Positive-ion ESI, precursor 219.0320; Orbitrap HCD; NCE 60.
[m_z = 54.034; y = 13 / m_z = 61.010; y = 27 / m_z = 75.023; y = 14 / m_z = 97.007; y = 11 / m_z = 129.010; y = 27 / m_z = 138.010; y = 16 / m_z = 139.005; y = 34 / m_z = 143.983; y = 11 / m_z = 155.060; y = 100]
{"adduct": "[M+H-H2O]+", "formula": "C11H9ClN2O2", "fragments": "155.060 C10H7N2+, 75.023 C6H3+", "smiles": "Cc1cn(-c2ccccc2Cl)nc1C(=O)O"}
